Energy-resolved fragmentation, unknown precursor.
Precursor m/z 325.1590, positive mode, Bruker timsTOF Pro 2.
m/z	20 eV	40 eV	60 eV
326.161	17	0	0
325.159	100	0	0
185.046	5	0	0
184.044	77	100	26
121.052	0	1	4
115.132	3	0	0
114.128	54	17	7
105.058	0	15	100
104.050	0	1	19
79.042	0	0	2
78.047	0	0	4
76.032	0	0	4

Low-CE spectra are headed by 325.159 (C16H25N2O3S+); high-CE spectra are headed by 105.058 (C7H7N+).
{"adduct": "[M+H]+", "fragments": "184.044 C8H10NO2S+, 114.128 C7H16N+, 105.058 C7H7N+, 104.050 C7H6N+", "formula": "C16H24N2O3S", "smiles": "CC1CCCN(C(=O)CNc2ccc(S(C)(=O)=O)cc2)CC1"}
